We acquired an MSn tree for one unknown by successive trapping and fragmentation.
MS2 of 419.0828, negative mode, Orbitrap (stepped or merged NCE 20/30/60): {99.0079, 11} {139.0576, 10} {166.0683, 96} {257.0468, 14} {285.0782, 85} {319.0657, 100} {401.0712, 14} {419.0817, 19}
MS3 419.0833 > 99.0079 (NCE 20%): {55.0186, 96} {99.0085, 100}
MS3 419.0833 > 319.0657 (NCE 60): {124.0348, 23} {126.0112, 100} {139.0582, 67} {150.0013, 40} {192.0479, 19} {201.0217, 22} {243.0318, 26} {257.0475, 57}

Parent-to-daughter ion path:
C20H20ClN2O4S- -(C16H17ClN2OS)-> C4H3O3-
{"adduct": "[M-H]-", "formula": "C20H21ClN2O4S", "smiles": "C(=O)(CCC(=O)O)Nc1sc2c(c1C(=O)Nc1ccc(Cl)cc1)CCC(C)C2"}
